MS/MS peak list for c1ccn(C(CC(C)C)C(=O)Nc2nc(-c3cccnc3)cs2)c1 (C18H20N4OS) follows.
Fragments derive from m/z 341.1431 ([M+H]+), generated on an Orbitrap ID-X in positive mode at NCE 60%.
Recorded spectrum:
MZ|I|annotation
80.0493|999|C5H6N+
94.0650|485|C6H8N+
204.0228|341|C9H6N3OS+
178.0435|235|C8H8N3S+
246.1061|144|C13H16N3S+
136.1120|96|C9H14N+
204.0590|60|C10H10N3S+
177.0356|40|C8H7N3S+
232.0541|37|C11H10N3OS+
136.0215|37|
68.0494|35|C4H6N+
190.0435|34|C9H8N3S+
